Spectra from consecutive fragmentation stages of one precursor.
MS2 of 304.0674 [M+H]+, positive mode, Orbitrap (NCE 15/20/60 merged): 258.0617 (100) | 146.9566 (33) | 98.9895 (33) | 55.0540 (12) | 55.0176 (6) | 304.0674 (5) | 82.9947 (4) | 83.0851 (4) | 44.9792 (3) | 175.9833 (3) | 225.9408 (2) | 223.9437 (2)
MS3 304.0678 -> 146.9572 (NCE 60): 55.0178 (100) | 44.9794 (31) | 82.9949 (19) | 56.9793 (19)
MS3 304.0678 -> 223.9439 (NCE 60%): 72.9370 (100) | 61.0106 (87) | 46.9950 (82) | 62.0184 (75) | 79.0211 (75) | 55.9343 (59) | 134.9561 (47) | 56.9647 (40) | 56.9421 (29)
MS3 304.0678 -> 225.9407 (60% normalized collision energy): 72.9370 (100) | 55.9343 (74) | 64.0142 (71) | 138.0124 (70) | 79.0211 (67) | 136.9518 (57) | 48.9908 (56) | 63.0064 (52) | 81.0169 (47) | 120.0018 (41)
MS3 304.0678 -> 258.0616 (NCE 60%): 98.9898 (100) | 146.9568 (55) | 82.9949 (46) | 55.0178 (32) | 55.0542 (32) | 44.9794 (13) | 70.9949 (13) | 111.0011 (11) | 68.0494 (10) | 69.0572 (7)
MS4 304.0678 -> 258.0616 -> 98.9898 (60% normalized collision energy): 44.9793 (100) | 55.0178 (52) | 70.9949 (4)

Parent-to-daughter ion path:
C12H18NO4S2+ -(C8H15NO2)-> C4H3O2S2+
C12H18NO4S2+ -(CH2O2)-> C11H16NO2S2+
{"formula": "C12H17NO4S2", "smiles": "CC(C)C1(C(=O)O)CCN(S(=O)(=O)c2cccs2)C1"}
